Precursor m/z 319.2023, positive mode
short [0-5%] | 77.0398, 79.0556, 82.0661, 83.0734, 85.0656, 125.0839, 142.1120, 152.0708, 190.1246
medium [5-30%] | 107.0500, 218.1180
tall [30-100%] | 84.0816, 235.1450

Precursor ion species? [M+H]+. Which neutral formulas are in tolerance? C18H26N2O3 (+2.1 ppm), C8H24F2N8O3 (+3.4 ppm), C13H27ClN6O (+4.8 ppm), C18H29ClF2 (+7.7 ppm), C13H24F2N6O (-9.2 ppm); 17 CHNOPSFCl formulas within 10 ppm. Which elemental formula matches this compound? C18H26N2O3. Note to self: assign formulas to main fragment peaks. 235.1450 C13H19N2O2+; 218.1180 C13H16NO2+; 152.0708 C8H10NO2+; 107.0500 C7H7O+; 84.0816 C5H10N+. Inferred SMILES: CC(C)CC(=O)N1CCC(NC(=O)COc2ccccc2)CC1. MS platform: Bruker timsTOF Pro 2. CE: 40 eV. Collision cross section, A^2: 181.3.
